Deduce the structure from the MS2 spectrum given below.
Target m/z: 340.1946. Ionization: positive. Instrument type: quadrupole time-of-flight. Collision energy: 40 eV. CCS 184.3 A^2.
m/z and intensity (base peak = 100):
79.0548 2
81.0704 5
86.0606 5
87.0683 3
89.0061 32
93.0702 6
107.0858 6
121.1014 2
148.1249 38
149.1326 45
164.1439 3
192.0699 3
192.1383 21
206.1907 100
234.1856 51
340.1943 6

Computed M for [M+H]+: 340.1946 - 1.0073 = 339.1873
Of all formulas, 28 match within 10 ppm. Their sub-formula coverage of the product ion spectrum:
C16H23F2N5O +0.8 ppm, 90%
C18H29NO3S +1.5 ppm, 100%
C12H30N5O2PS +4.5 ppm, 93%
C11H26FN7O2S +6.0 ppm, 99%
C13H27F2N5OS -9.2 ppm, 94%
Formula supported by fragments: C18H29NO3S, +1.5 ppm, RDBE 5.
Candidate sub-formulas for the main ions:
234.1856 C15H24NO+, loss of C3H6O2S
206.1907 C14H24N+, loss of C4H6O3S
149.1326 C11H17+, loss of C7H13NO3S
148.1249 C11H16+, loss of C7H14NO3S
89.0061 C3H5OS+, loss of C15H25NO2
Give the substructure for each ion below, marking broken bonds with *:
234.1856 *C(C)(C)C(=O)NCC1C2CC3CC(C2)CC1C3
149.1326 *CC1C2CC3CC(C2)CC1C3
148.1249 *CC1C2CC3CC(C2)CC1C3
We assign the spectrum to N-[(adamantan-2-yl)methyl]-2-(cyclopropanesulfonyl)-2-methylpropanamide, formula C18H29NO3S, SMILES CC(C)(C(=O)NCC1C2CC3CC(C2)CC1C3)S(=O)(=O)C1CC1.
